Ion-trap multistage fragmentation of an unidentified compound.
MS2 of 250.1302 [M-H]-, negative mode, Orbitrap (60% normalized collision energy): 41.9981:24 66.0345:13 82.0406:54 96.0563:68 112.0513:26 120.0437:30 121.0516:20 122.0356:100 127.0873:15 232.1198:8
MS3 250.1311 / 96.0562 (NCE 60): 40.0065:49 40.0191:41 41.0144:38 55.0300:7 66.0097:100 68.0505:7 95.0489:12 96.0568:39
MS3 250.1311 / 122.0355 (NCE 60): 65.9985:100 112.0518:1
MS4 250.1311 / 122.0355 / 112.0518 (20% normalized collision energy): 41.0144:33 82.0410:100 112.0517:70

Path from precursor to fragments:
C11H16N5O2-, minus C7H10N2O2 gives C4H6N3-
C11H16N5O2-, minus C6H12N2O gives C5H4N3O-
- What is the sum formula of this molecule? C11H17N5O2
- Translate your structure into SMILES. Cc1nc(CC(=O)N2CCCCC2C(N)=O)n[nH]1
